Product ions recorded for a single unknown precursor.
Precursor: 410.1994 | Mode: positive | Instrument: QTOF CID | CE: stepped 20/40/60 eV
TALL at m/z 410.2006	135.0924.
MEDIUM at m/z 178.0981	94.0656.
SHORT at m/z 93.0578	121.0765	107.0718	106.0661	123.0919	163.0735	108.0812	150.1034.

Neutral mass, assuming [M+H]+: 410.1994 - 1.0073 = 409.1921 Da.
91 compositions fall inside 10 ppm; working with C22H24FN5O2 (+1.8 ppm; RDBE 13).
Assign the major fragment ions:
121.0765 C7H9N2+, loss of C15H16FN3O2
94.0656 C6H8N+, loss of C16H17FN4O2
Fragment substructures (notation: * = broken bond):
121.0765 *c1ccc(N(C)C)nc1
94.0656 *Cc1ccc(*)nc1
So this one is (2S,3S)-N-{[6-(dimethylamino)pyridin-3-yl]methyl}-2-[1-(2-fluorophenyl)-1H-pyrazol-4-yl]oxolane-3-carboxamide, C22H24FN5O2, with SMILES CN(C)c1ccc(CNC(=O)C2CCOC2c2cnn(-c3ccccc3F)c2)cn1.
